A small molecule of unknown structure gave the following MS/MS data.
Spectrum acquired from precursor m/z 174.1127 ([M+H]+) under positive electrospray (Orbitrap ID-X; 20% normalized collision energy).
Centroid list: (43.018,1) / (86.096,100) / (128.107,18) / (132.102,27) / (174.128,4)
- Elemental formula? C8H15NO3
- Any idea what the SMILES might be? C(CC(C)C)(NC(C)=O)C(=O)O
- Structure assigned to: N-Acetyl-L-leucine
